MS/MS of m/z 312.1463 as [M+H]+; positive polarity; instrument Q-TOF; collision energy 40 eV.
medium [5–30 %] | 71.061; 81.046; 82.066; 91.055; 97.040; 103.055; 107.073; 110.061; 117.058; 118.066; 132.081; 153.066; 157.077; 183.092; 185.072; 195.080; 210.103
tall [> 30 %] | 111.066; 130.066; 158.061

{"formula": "C16H17N5O2", "groups": "amide, benzene ring", "smiles": "CCc1ncc(CNC(=O)c2cn(-c3ccccc3C)nn2)o1"}
